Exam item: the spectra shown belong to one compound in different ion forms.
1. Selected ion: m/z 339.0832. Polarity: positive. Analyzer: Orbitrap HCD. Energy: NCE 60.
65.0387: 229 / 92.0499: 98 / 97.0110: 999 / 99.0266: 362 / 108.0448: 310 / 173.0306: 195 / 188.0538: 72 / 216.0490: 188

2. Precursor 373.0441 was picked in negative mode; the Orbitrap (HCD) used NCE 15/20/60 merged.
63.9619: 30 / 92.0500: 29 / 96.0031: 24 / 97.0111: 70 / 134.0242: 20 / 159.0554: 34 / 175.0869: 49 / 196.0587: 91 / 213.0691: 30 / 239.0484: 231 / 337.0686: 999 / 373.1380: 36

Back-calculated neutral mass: 338.0759 from 339.0832 as [M+H]+; 338.0747 from 373.0441 as [M+Cl]-.
Q: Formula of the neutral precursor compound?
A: C15H18N2O3S2
Q: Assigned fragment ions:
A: from the [M+Cl]- precursor, 337.0686 C15H17N2O3S2-, 97.0111 C5H5S-, 63.9619 O2S-
Q: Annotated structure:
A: O=C(Cc1cccs1)Nc1ccc(S(=O)(=O)NC(C)C)cc1
